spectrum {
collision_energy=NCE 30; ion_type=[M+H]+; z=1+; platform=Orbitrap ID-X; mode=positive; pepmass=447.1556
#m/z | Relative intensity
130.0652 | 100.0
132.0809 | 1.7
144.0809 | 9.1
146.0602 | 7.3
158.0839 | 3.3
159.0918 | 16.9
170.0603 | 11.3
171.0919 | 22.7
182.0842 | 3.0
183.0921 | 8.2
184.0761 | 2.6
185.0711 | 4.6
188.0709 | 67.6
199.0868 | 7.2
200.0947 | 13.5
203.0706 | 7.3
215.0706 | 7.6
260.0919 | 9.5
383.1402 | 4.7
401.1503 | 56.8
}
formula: C25H22N2O6
smiles: O=C(COc1ccc2c3c(c(=O)oc2c1)CCC3)NC(Cc1c[nH]c2ccccc12)C(=O)O
